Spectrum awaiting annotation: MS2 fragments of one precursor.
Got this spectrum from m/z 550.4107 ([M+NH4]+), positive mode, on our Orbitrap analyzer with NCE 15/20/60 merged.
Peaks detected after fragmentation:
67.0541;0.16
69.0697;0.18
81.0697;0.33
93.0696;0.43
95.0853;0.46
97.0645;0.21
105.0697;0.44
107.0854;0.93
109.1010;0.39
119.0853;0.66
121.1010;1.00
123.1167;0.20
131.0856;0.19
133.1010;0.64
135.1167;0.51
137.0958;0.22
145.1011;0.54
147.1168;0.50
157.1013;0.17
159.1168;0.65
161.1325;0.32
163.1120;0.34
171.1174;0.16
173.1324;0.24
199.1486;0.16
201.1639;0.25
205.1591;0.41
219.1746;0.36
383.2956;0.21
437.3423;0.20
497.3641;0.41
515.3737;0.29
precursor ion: C32H56NO6+
fragments: 159.1168 C12H15+; 147.1168 C11H15+; 145.1011 C11H13+; 135.1167 C10H15+; 133.1010 C10H13+; 121.1010 C9H13+; 119.0853 C9H11+; 107.0854 C8H11+
formula: C32H52O6
smiles: CC(=O)OC(C(O)CC(C)C1=C2CC(O)C3C4(C)CCC(=O)C(C)(C)C4CCC3(C)C2(C)CC1)C(C)(C)O
name: alisol A 24-acetate
